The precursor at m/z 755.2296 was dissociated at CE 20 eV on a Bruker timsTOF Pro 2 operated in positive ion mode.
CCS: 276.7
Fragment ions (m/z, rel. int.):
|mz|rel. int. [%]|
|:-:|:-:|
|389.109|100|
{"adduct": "[2M+Na]+", "neutral_mass": "366.1191", "formula": "C18H17F3N2O3"}
